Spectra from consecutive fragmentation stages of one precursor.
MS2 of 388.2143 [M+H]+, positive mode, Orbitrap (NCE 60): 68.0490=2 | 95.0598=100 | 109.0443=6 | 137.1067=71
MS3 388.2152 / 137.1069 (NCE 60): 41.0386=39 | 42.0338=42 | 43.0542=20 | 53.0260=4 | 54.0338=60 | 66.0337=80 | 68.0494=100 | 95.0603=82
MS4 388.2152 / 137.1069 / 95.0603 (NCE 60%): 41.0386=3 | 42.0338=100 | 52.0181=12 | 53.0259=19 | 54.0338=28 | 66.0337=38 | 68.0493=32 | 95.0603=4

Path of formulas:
C20H27FN5O2+, minus C12H14FN3O2 gives C8H13N2+, minus C3H6 gives C5H7N2+
{"formula": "C20H26FN5O2", "smiles": "CCCn1cc(CNC(=O)CN2CCN(Cc3ccc(F)cc3)C2=O)c(C)n1", "name": "2-{3-[(4-FLUOROPHENYL)METHYL]-2-OXOIMIDAZOLIDIN-1-YL}-N-[(3-METHYL-1-PROPYL-1H-PYRAZOL-4-YL)METHYL]ACETAMIDE"}
